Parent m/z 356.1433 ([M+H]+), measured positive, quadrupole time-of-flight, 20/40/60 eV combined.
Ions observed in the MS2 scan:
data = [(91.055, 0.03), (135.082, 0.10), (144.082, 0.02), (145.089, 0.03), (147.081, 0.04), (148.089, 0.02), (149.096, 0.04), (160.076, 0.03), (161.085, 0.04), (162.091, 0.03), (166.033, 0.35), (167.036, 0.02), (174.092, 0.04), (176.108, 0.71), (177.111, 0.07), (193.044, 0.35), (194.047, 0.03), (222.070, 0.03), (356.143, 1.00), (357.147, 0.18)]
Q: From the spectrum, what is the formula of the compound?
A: C19H21N3O2S
Q: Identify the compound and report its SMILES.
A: COc1ccc2c(c1)CN(Cc1nc3sc(C)c(C)c3c(=O)[nH]1)CC2
